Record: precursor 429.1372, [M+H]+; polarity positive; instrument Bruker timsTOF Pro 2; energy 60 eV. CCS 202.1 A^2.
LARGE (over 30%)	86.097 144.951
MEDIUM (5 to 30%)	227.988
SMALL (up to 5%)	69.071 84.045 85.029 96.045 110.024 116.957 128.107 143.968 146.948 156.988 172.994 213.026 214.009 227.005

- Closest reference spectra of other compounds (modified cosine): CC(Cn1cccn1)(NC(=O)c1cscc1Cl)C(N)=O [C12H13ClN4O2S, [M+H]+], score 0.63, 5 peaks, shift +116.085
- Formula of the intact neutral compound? C18H25ClN4O4S
- What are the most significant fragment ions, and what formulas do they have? 227.988 C9H7ClNO2S+, 144.951 C5H2ClOS+, 128.107 C7H14NO+, 86.097 C5H12N+, 84.045 C4H6NO+
- Can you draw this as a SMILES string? CC(=O)NC(C(=O)N1CC(CNC(=O)c2cc(Cl)cs2)(C(N)=O)C1)C(C)(C)C
